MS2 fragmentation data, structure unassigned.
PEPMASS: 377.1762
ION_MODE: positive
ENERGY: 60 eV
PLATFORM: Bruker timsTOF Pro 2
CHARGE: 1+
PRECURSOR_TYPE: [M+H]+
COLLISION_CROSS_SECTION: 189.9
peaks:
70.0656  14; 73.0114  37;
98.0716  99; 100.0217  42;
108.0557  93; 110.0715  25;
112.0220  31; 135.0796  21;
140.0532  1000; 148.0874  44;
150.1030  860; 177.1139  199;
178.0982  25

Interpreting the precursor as [M+H]+ gives M = 377.1762 - 1.0073, i.e. 376.1689 Da.
10 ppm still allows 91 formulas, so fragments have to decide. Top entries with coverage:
C14H25FN6O3S -1.0 ppm, 100%
C17H24N6O2S +2.1 ppm, 100%
C12H25ClN10S +4.3 ppm, 100%
No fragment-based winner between C17H24N6O2S and C12H25ClN10S; C17H24N6O2S is assigned (+2.1 ppm, RDBE 9).
Fragment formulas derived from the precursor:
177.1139 C9H13N4+, loss of C8H12N2O2S
150.1030 C8H12N3+, loss of C9H13N3O2S
148.0874 C8H10N3+, loss of C9H15N3O2S
140.0532 C7H10NS+, loss of C10H15N5O2
108.0557 C5H6N3+, loss of C12H19N3O2S
100.0217 C4H6NS+, loss of C13H19N5O2
98.0716 C4H8N3+, loss of C13H17N3O2S
Annotation: N1(c2ccn(C)n2)CCCC(NC(=O)NC(C)(C)c2nc(C)cs2)C1=O, C17H24N6O2S
